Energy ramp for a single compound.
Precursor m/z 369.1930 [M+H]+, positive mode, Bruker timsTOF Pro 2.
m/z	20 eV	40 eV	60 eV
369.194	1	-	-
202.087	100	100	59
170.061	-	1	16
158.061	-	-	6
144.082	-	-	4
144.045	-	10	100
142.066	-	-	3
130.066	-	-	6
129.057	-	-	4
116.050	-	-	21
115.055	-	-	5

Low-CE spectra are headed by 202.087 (C12H12NO2+); high-CE spectra are headed by 144.045 (C9H6NO+).
For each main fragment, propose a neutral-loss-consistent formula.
202.087 C12H12NO2+, 170.061 C11H8NO+, 144.045 C9H6NO+, 116.050 C8H6N+
Candidate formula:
C20H24N4O3
Putative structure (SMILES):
c1ccc2c(C(=O)NC3(c4noc(C)n4)CCCC3)cn(CCOC)c2c1
